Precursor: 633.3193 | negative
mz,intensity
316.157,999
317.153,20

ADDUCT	[2M-H]-
FORMULA	C18H23NO4
INSTRUMENT	Bruker timsTOF Pro 2
COLLISION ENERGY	20 eV
CCS	254.1
